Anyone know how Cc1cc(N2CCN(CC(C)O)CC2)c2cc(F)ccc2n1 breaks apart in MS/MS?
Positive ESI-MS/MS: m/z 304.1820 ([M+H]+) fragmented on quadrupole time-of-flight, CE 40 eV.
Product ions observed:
203.0981 1.000 = C12H12FN2+
162.0717 0.598 = C10H9FN+
304.1824 0.428 = C17H23FN3O+
189.0827 0.409 = C11H10FN2+
175.0794 0.359
258.1406 0.125 = C15H17FN3+
161.0618 0.071 = C10H8FN+
201.0826 0.037 = C12H10FN2+
188.0779 0.037
183.0924 0.030
84.0814 0.029 = C5H10N+
202.0887 0.023 = C12H11FN2+
